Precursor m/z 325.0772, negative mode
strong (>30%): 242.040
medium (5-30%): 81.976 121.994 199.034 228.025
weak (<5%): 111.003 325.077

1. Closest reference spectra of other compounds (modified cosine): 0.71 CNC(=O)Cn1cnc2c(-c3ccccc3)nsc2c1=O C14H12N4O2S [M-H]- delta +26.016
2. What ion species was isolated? [M-H]-
3. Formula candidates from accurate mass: C16H14N4O2S (+2.2 ppm), C8H15F5N4O2S (+2.7 ppm), C14H19N2O3PS (-2.8 ppm), C10H17Cl2FN6O (+6.1 ppm), C11H14F4N4OS (+6.2 ppm); 83 CHNOPSFCl formulas within 10 ppm
4. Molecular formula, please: C16H14N4O2S
5. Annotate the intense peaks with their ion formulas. 242.040 C12H8N3OS-, 228.025 C11H6N3OS-
6. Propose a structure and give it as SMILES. C=CCNC(=O)Cn1cnc2c(-c3ccccc3)nsc2c1=O
7. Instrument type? Bruker timsTOF Pro 2
8. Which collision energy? 20/40/60 eV combined
9. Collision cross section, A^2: 172.3
